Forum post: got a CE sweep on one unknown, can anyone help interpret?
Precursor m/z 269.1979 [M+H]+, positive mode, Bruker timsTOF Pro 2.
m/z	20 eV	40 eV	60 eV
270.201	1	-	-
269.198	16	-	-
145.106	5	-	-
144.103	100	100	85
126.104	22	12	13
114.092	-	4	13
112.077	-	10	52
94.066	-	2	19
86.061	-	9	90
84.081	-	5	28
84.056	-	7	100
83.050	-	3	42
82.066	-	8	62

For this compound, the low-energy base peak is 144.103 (C7H14NO2+) and the high-energy base peak is 84.056 (C3H6N3+).
{"formula": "C13H24N4O2", "smiles": "C1C(OC)CC(CO)N1Cc1nnc(C)n1CCC", "name": "[(2S,4S)-4-methoxy-1-[(5-methyl-4-propyl-4H-1,2,4-triazol-3-yl)methyl]pyrrolidin-2-yl]methanol"}
